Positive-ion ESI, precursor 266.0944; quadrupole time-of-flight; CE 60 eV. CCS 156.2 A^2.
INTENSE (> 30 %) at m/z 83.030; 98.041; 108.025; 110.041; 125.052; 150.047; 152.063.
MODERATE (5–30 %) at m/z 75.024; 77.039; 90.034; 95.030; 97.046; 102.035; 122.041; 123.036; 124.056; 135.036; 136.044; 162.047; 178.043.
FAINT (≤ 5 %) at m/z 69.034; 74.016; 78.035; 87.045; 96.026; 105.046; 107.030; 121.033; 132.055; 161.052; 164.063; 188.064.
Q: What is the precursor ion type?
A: [M+H]+
Q: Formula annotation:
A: C12H12FN3O3
Q: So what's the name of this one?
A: 4-[(6-fluoro-1H-indazol-3-yl)carbamoyl]butanoic acid
Q: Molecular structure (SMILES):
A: O=C(O)CCCC(=O)Nc1n[nH]c2cc(F)ccc12
